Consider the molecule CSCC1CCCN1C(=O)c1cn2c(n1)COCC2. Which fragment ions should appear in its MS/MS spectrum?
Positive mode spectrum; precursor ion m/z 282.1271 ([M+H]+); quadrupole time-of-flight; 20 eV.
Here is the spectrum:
282.1276 100
234.1243 64
180.0775 65
168.0778 3
151.0507 64
